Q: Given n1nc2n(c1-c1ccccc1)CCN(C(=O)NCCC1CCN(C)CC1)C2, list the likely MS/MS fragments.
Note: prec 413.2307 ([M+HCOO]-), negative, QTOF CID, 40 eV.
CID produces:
199.0992 100
172.0904 4
158.0739 7
157.0645 11
Collision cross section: 200.9
